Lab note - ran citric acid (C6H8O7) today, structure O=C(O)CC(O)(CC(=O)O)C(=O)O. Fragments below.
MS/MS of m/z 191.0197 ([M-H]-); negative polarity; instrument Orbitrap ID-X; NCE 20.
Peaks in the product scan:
(191.0188 17) (C6H7O7-) | (129.0187 9) (C5H5O4-) | (111.0081 100) (C5H3O3-) | (87.0082 34) (C3H3O3-) | (85.0289 23) (C4H5O2-) | (57.0340 4) (C3H5O-)
